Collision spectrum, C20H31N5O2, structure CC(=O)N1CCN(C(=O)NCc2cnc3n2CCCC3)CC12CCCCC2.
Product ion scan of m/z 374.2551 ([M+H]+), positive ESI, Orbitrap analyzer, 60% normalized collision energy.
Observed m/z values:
86.0597 20 (C4H8NO+); 87.0550 32 (C3H7N2O+); 99.0550 34 (C4H7N2O+); 123.0915 344 (C7H11N2+); 135.0915 1000 (C8H11N2+); 178.0976 464 (C9H12N3O+)
